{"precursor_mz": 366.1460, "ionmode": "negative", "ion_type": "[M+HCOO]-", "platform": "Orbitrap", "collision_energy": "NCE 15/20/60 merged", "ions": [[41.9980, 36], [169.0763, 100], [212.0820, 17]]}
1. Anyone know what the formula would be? C19H19N3O2
2. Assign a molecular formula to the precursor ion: C20H20N3O4-
3. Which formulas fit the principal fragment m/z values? 212.0820 C12H10N3O-, 169.0763 C11H9N2-, 41.9980 CNO-
4. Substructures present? carbamate; benzene ring; imidazole
5. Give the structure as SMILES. CC(NC(=O)OCc1ccccc1)c1ncc(-c2ccccc2)[nH]1
